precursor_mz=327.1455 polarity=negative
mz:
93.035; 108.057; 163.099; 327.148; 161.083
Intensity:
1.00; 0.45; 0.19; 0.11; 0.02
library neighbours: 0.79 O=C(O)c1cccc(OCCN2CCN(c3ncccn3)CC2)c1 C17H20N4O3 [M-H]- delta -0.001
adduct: [M-H]-
candidate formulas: C17H20N4O3 (-2.3 ppm), C14H21FN4O4 (-5.8 ppm), C15H25N2O4P (-7.4 ppm); 47 CHNOPSFCl formulas within 10 ppm
formula: C17H20N4O3
precursor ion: C17H19N4O3-
fragments: 163.099 C8H11N4-, 108.057 C5H6N3-, 93.035 C6H5O-
groups: carboxylic acid; tertiary amine; benzene ring; piperazine; pyrimidine
name: 2-{2-[4-(pyrimidin-2-yl)piperazin-1-yl]ethoxy}benzoic acid
smiles: OC(=O)c1ccccc1OCCN1CCN(c2ncccn2)CC1
instrument: Bruker timsTOF Pro 2
collision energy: stepped 20/40/60 eV
ccs: 262.1
